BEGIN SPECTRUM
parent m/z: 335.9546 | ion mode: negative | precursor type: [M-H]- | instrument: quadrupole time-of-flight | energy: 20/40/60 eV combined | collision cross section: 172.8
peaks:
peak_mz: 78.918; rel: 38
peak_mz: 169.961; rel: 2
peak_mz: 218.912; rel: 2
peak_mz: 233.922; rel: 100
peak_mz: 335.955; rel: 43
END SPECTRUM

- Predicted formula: C10H12BrNO5S
- Calculated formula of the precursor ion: C10H11BrNO5S-
- Functional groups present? carboxylic acid; alcohol; sulfonamide; benzene ring; aryl bromide
- Annotated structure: c1c(Br)cccc1S(=O)(=O)NCC(C)(O)C(=O)O
